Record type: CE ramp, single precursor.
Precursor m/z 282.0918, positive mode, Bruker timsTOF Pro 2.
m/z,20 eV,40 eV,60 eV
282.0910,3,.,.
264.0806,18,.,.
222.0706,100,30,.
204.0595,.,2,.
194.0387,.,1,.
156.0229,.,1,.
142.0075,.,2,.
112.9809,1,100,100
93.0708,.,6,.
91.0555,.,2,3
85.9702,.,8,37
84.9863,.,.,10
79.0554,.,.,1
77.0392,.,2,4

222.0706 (C10H12N3OS+) is most intense at low collision energy but is overtaken by 112.9809 (C3HN2OS+) at high collision energy.
1. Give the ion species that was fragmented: [M+H]+
2. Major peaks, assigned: 264.0806 C12H14N3O2S+, 222.0706 C10H12N3OS+, 112.9809 C3HN2OS+
3. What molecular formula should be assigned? C12H15N3O3S
4. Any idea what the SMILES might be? s1ncc(C(=O)N2CC3(CCC3)CC2CC(=O)O)n1
5. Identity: 2-[6-(1,2,5-thiadiazole-3-carbonyl)-6-azaspiro[3.4]octan-7-yl]acetic acid
